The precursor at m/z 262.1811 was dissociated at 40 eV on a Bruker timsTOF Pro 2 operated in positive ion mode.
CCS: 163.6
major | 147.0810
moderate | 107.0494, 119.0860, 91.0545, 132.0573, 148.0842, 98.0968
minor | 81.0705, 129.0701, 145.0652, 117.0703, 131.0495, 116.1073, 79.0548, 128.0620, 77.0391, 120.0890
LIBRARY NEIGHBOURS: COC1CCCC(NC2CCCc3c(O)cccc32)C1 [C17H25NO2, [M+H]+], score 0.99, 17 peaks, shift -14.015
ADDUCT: [M+H]+
NEUTRAL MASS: 261.1729
CANDIDATE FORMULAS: C13H24FNO3 (-0.8 ppm), C9H23N7S (+1.0 ppm), C16H23NO2 (+3.6 ppm), C11H24ClN5 (+6.9 ppm), C9H20FN7O (+9.5 ppm); 6 CHNOPSFCl formulas within 10 ppm
FORMULA: C16H23NO2
SMILES: Oc1ccc2c(c1)C(NC1CCCCC1O)CCC2
